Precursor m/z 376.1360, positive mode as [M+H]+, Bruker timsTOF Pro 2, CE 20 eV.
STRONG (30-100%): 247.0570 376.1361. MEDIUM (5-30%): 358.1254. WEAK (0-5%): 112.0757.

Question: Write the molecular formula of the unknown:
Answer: C20H19F2NO4
Question: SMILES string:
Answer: COc1ccc(-c2ccc(C(=O)N3CCCC(C(=O)O)C3)c(F)c2)c(F)c1
